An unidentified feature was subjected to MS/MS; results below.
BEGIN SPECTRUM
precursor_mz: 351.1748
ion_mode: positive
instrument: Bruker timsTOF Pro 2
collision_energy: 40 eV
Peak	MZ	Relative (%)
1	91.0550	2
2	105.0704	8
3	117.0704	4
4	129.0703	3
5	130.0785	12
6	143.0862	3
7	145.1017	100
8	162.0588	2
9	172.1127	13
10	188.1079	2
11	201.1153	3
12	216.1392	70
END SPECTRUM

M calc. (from [M+H]+): 351.1748 - 1.0073 = 350.1675 Da
Accurate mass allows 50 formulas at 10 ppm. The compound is C18H26N2O3S (+3.2 ppm, 7 rings plus double bonds).
Assign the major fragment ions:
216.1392 C14H18NO+, loss of C4H9NO2S
201.1153 C13H15NO+, loss of C5H12NO2S
172.1127 C12H14N+, loss of C6H13NO3S
145.1017 C11H13+, loss of C7H14N2O3S
143.0862 C11H11+, loss of C7H16N2O3S
130.0785 C10H10+, loss of C8H17N2O3S
117.0704 C9H9+, loss of C9H18N2O3S
105.0704 C8H9+, loss of C10H18N2O3S
Substructure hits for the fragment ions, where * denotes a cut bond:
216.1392 *CCNC(=O)C1(c2cc(C)cc(C)c2)CC1
201.1153 *CNC(=O)C1(c2cc(C)cc(C)c2)CC1
145.1017 *C1(c2cc(C)cc(C)c2)CC1
143.0862 *C1(c2cc(C)cc(C)c2)CC1
Thus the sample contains 1-(3,5-dimethylphenyl)-N-[2-(1,1-dioxo-1lambda6-thiomorpholin-4-yl)ethyl]cyclopropane-1-carboxamide (C18H26N2O3S), drawn as Cc1cc(C)cc(C2(C(=O)NCCN3CCS(=O)(=O)CC3)CC2)c1.
